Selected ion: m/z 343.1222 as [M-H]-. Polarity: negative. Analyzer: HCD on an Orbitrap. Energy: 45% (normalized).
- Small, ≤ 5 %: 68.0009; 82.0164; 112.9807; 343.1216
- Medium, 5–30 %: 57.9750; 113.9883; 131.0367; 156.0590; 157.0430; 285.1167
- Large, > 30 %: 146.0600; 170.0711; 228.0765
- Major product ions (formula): 285.1167 C15H17N4S-; 156.0590 C6H10N3S-; 146.0600 C9H8NO-; 112.9807 C3HN2OS-
- What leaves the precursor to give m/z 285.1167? C2H2O2
- Empirical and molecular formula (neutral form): C17H20N4O2S
- RDB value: 10
- In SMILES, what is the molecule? C(Oc1cccc2c1ccn2C)C(=O)Nc1nnc(CC(C)C)s1
